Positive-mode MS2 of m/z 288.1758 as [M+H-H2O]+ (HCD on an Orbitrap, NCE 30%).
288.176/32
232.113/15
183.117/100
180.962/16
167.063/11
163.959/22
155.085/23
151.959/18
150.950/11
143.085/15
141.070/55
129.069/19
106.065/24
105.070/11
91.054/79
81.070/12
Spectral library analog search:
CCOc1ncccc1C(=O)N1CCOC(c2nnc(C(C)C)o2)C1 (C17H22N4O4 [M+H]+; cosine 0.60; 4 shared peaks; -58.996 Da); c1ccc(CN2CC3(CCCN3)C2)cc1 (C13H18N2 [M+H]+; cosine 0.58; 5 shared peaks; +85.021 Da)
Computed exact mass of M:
305.1780
Neutral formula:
C21H23NO
Determine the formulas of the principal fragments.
232.113 C17H14N+, 183.117 C14H15+, 155.085 C12H11+, 143.085 C11H11+, 141.070 C11H9+, 129.069 C10H9+, 106.065 C7H8N+, 91.054 C7H7+
Diagnostic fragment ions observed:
91.054 = benzyl/tropylium
SMILES:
c1(C2NC(c3ccccc3)C3C(=O)CCCC23C)ccccc1
So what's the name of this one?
7a-methyl-1,3-diphenyloctahydro-4H-isoindol-4-one
